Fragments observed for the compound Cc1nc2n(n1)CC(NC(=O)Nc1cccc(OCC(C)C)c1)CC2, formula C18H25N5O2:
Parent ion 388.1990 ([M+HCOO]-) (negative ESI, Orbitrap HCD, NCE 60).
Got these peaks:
msms = [(41.9982, 3, "CNO-"), (44.9978, 17), (107.0376, 100, "C6H5NO-"), (108.0455, 10, "C6H6NO-"), (151.0991, 2, "C7H11N4-"), (164.1083, 63, "C10H14NO-")]
